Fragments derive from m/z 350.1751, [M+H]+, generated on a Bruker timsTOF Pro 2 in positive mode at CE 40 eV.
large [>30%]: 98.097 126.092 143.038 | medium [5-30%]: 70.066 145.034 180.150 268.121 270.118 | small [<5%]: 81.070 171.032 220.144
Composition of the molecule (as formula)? C17H24ClN5O
What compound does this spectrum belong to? 2-(4-chloro-3,5-dimethyl-1H-pyrazol-1-yl)-1-{2-[(4-methyl-1H-pyrazol-1-yl)methyl]piperidin-1-yl}ethan-1-one
SMILES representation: Cc1cnn(CC2CCCCN2C(=O)Cn2nc(C)c(Cl)c2C)c1
